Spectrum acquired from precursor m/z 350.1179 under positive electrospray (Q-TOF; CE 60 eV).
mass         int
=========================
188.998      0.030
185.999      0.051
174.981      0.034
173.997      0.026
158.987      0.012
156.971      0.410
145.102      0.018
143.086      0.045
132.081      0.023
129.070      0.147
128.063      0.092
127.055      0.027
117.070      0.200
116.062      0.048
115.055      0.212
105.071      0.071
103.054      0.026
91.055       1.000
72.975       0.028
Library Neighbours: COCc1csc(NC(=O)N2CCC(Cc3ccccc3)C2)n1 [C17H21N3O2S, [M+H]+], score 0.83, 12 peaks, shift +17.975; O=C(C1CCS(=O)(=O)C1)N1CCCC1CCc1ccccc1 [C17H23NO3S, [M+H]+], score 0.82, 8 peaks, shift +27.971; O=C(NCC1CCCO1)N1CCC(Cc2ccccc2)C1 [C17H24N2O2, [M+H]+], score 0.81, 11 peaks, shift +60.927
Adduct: [M+H]+
Neutral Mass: 349.1096
Candidate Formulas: C16H17ClFN5O (+0.2 ppm), C16H19N3O4S (+2.9 ppm), C11H26Cl2N3O3P (+5.0 ppm), C13H27Cl2FNO2P (-9.8 ppm); 88 CHNOPSFCl formulas within 10 ppm
Formula: C16H19N3O4S
Diagnostic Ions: 91.055 = benzyl/tropylium
Smiles: c1cccc(C2CCCN(S(=O)(=O)c3cc(C(=O)OC)n[nH]3)C2)c1
